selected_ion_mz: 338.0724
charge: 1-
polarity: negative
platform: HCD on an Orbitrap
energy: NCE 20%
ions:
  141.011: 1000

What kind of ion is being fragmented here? [M-H]-. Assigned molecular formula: C15H18ClN3O2S. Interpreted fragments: 141.011 C7H6ClO-. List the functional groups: amide, benzene ring, aryl chloride. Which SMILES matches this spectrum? CCc1nnc(NC(=O)CCCOc2ccc(Cl)cc2C)s1. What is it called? 4-(4-chloro-2-methylphenoxy)-N-(5-ethyl-1,3,4-thiadiazol-2-yl)butanamide.
